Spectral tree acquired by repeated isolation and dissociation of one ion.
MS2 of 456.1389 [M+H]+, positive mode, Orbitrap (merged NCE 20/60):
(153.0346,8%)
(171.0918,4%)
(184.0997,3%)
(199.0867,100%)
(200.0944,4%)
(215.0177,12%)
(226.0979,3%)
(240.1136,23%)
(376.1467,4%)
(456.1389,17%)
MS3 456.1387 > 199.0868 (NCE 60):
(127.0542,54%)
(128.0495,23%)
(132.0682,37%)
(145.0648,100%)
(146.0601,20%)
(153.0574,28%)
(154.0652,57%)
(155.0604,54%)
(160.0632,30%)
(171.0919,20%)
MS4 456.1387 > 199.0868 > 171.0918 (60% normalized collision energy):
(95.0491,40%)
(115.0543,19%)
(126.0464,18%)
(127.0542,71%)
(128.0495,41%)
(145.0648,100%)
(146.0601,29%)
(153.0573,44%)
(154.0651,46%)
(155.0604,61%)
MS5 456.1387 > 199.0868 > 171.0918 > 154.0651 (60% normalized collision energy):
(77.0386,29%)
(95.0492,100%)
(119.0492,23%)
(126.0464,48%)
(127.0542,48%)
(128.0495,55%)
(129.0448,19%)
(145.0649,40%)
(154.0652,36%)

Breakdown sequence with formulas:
C23H23FN3O4S+ -(C11H12FNO3S)-> C12H11N2O+ -(CO)-> C11H11N2+ -(H3N)-> C11H8N+
- Formula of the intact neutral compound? C23H22FN3O4S
- Tentative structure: Cc1c(C(=O)N2CCOc3ccc(-c4ccc(N)nc4)cc3C2)ccc(S(C)(=O)=O)c1F
